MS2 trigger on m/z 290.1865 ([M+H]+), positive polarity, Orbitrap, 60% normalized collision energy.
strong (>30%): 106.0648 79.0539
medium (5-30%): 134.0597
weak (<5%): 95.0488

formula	C16H23N3O2
smiles	CC(=O)N1CCC(CNC(=O)c2cc[nH]c2C2CC2)CC1
